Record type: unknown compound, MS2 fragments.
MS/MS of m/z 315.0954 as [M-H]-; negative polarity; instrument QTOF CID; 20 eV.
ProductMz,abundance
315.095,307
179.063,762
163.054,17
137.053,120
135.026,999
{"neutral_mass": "316.1023", "precursor_ion": "C17H13F2N2O2-", "fragments": "179.063 C9H8FN2O-", "formula": "C17H14F2N2O2", "rdbe": "11", "groups": "amide, lactam, benzene ring, aryl fluoride", "smiles": "Fc1cccc(CC(=O)N2CCC(=O)Nc3cc(F)ccc32)c1"}
